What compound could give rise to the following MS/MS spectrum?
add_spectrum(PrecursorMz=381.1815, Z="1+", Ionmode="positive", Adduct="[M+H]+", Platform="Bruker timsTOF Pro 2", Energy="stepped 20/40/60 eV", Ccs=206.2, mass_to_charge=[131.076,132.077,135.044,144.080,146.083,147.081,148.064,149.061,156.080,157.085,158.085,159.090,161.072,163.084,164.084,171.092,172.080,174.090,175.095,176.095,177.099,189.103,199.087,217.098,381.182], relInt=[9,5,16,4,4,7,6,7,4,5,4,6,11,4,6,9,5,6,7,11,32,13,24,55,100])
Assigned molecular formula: C22H24N2O4
Enter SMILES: CC1(C)Cc2cccc(OCC(=O)Nc3ccc4c(c3)CCCC(=O)N4)c2O1
